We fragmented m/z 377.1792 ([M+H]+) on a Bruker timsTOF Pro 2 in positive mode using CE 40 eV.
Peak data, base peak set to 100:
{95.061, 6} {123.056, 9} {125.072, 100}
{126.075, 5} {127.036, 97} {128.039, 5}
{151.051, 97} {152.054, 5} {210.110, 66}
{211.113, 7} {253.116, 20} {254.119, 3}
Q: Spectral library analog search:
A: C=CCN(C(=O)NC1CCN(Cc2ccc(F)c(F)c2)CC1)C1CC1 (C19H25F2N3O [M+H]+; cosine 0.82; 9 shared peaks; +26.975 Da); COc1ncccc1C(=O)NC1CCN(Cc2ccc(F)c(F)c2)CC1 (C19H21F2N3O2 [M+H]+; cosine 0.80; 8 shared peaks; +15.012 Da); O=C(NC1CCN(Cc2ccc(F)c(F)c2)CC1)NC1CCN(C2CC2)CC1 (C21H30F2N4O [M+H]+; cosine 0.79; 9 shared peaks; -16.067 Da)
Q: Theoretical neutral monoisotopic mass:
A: 376.1711
Q: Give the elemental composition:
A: C19H22F2N4O2
Q: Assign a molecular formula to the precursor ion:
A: C19H23F2N4O2+
Q: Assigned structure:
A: Cn1cccc(NC(=O)NC2CCCN(Cc3c(F)cccc3F)C2)c1=O
